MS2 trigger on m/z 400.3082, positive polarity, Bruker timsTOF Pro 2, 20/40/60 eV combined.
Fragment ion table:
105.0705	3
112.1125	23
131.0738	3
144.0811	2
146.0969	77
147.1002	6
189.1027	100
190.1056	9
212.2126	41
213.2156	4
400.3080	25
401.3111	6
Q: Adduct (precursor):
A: [M+H]+
Q: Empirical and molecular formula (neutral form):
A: C23H37N5O
Q: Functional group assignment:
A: tertiary amine, urea, pyridine, piperidine, piperazine
Q: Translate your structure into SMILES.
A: CN1CCN(CC2(C)CCN(C(=O)NCc3ccc4c(n3)CCCC4)CC2)CC1
